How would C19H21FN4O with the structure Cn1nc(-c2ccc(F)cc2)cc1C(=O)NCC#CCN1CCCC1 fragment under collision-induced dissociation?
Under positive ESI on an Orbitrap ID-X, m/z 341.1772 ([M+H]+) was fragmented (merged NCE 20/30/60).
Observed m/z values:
[70.0648,6%]; [72.0805,13%]; [84.0804,4%]; [122.0961,12%]; [134.0397,46%]; [140.1067,2%]; [175.0664,11%]; [202.0894,2%]; [203.0613,100%]; [227.0980,3%]; [270.1037,96%]; [341.1767,67%]
